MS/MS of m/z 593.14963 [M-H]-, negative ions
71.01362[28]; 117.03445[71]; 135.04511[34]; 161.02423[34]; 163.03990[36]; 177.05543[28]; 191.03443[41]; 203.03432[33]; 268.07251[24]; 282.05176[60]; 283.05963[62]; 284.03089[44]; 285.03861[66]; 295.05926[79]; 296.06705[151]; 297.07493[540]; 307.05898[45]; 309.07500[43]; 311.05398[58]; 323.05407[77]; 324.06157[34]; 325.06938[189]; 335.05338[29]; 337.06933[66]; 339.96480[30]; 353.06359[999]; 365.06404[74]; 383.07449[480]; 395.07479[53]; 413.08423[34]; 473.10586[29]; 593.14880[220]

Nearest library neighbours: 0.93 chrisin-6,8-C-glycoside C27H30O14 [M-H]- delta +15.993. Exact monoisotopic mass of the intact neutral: 594.1585. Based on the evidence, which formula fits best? C27H30O15. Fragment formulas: 383.07449 C20H15O8-, 325.06938 C18H13O6-, 297.07493 C17H13O5-. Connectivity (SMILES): O=c1cc(-c2ccc(O)cc2)oc2c(C3OC(CO)C(O)C(O)C3O)c(O)c(C3OC(CO)C(O)C(O)C3O)c(O)c12. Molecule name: Vicenin 2. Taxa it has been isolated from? Passiflora incarnata, Citrus reticulata and 83 more. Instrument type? Orbitrap ID-X. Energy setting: stepped or merged NCE 20/45/60.
